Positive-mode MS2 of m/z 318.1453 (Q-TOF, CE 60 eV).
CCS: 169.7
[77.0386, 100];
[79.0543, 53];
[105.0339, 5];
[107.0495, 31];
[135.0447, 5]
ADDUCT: [M+H]+
FORMULA: C16H19N3O4
SMILES: Cn1cc(OC2COCC2NC(=O)c2ccoc2C2CC2)cn1
